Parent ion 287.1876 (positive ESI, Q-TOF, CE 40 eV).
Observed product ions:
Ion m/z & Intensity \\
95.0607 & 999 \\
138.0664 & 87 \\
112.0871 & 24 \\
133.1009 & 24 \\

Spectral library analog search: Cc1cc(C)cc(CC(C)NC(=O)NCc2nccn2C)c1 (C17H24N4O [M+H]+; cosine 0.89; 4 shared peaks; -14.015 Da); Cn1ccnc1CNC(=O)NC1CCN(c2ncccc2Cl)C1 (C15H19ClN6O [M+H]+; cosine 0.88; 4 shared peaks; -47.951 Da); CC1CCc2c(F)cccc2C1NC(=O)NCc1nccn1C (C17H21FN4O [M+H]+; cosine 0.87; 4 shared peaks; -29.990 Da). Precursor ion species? [M+H]+. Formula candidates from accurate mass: C13H23FN4O2 (-0.6 ppm), C16H22N4O (+3.4 ppm), C10H24F2N4O3 (-4.6 ppm), C9H19FN10 (+8.8 ppm); 11 CHNOPSFCl formulas within 10 ppm. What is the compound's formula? C16H22N4O. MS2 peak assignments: 138.0664 C6H8N3O+; 95.0607 C5H7N2+. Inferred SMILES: c1c(C)cc(CCNC(=O)NCc2nccn2C)cc1C.
